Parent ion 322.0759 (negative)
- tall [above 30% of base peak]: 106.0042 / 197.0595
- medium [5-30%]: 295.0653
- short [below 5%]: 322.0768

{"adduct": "[M-H]-", "candidate_formulas": "C11H13F4N5S (+1.2 ppm), C10H20F3NO3S2 (-1.5 ppm), C18H14ClN3O (+2.0 ppm), C8H14F5N5OS (-2.3 ppm), C8H15ClFN9S (-3.7 ppm); 31 CHNOPSFCl formulas within 5 ppm", "formula": "C18H14ClN3O", "fragments": "295.0653 C17H12ClN2O-, 197.0595 C11H7N3O-", "groups": "nitrile, benzene ring, aryl chloride", "smiles": "N#Cc1nc(Cc2ccccc2)oc1NCc1ccccc1Cl", "instrument": "Orbitrap ID-X", "collision_energy": "NCE 15/20/60 merged"}
